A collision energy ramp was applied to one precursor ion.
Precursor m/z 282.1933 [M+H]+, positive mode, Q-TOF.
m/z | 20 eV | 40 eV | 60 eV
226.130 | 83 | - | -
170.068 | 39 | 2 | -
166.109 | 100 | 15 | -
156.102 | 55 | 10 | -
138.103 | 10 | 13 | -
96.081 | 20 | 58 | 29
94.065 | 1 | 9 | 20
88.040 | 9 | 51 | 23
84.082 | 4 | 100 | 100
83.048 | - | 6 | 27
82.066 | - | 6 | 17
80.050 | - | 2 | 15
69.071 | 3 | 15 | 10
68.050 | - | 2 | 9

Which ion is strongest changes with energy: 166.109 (C7H12N5+) at the low end, 84.082 (C5H10N+) at the high end.
1. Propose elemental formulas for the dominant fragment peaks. 226.130 C9H16N5O2+; 170.068 C5H8N5O2+; 166.109 C7H12N5+; 156.102 C8H14NO2+; 96.081 C6H10N+; 94.065 C6H8N+; 88.040 C3H6NO2+; 84.082 C5H10N+
2. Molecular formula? C13H23N5O2
3. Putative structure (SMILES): C=CC(C)C(NCc1nnnn1C(C)(C)C)C(=O)OC
